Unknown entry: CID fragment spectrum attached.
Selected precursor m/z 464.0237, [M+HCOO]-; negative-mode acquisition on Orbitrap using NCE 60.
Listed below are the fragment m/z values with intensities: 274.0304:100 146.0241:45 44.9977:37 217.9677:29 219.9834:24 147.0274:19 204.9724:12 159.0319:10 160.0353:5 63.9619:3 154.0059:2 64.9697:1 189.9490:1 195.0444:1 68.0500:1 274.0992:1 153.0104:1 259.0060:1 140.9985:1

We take [M+HCOO]-, so the intact neutral weighs 464.0237 - 44.9982 = 419.0255 Da.
134 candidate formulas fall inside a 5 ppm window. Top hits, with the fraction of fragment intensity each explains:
C15H13ClF3N5S2 +0.5 ppm, 100%
C14H14FN3O7S2 -0.5 ppm, 100%
C18H9N7O2S2 -1.0 ppm, 100%
C16H18ClNO6S2 -2.2 ppm, 100%
Spectrum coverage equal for C16H18ClNO6S2 and C18H9N7O2S2. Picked C16H18ClNO6S2, -2.2 ppm, RDBE 8.
Peak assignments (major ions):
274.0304 C11H13ClNO3S-, loss of C6H6O5S
219.9834 C7H7ClNO3S-, loss of C10H12O5S
217.9677 C7H5ClNO3S-, loss of C10H14O5S
204.9724 C7H6ClO3S-, loss of C10H13NO5S
Fragments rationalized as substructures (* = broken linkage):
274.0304 *C1CCN(S(=O)(=O)c2ccc(OC)c(Cl)c2)C1
219.9834 *N(*)S(=O)(=O)c1ccc(OC)c(Cl)c1
217.9677 *N(*)S(=O)(=O)c1ccc(OC)c(Cl)c1
204.9724 *S(=O)(=O)c1ccc(OC)c(Cl)c1
Pretty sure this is 1-((3-chloro-4-methoxyphenyl)sulfonyl)-3-((furan-2-ylmethyl)sulfonyl)pyrrolidine, C16H18ClNO6S2, SMILES COc1ccc(S(=O)(=O)N2CCC(S(=O)(=O)Cc3ccco3)C2)cc1Cl.
